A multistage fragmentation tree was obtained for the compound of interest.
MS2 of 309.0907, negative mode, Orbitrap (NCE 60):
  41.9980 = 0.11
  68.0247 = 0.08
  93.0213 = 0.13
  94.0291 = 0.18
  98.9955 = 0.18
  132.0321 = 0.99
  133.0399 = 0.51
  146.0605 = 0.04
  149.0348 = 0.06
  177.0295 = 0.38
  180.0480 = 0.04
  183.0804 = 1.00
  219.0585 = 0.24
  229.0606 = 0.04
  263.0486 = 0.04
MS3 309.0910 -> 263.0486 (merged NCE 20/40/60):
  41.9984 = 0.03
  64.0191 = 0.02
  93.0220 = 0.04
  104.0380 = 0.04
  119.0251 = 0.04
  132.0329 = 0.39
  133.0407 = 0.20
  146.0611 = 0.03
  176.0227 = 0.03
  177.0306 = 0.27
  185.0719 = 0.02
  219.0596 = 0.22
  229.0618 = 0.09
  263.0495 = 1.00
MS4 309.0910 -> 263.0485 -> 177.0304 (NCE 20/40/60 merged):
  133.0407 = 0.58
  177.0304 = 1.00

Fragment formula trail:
C14H17N2O4S- -(C2H6O)-> C12H11N2O3S- -(C4H6S)-> C8H5N2O3-
{"adduct": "[M-H]-", "formula": "C14H18N2O4S", "smiles": "CCOC(=O)CNC(=O)c1ccnc(OC2CCSC2)c1"}
